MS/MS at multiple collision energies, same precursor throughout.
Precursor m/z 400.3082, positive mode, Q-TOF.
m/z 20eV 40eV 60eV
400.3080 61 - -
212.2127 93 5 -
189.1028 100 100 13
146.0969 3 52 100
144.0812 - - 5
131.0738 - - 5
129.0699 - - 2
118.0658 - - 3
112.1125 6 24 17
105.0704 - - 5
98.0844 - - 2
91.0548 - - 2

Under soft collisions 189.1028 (C11H13N2O+) leads; under hard collisions 146.0969 (C10H12N+) leads.
Q: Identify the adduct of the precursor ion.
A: [M+H]+
Q: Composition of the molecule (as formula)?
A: C23H37N5O
Q: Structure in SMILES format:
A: CN1CCN(CC2(C)CCN(C(=O)NCc3ccc4c(n3)CCCC4)CC2)CC1
